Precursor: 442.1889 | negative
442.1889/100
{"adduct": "[M-H]-", "neutral_mass": "443.1957", "formula": "C25H25N5O3", "instrument": "Orbitrap ID-X", "collision_energy": "20% (normalized)"}
